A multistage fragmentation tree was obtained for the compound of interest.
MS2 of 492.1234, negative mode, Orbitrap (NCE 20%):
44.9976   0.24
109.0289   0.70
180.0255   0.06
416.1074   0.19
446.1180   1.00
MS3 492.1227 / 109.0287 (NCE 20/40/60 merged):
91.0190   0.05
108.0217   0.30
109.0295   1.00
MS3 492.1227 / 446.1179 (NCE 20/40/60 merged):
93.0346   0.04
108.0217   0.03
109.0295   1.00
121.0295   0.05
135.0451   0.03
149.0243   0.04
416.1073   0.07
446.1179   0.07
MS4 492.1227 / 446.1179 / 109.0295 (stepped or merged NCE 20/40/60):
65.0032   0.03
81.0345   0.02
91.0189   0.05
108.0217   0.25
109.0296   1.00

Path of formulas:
C25H22N3O6S-, minus C19H17N3O4S gives C6H5O2-
C25H22N3O6S-, minus CH2O2 gives C24H20N3O4S-, minus C18H15N3O2S gives C6H5O2-
Q: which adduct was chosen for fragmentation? [M+HCOO]-. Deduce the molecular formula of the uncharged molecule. C24H21N3O4S. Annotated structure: CCN1C(=O)c2cccnc2Sc2cc(CNC(=O)C3COc4ccccc4O3)ccc21.
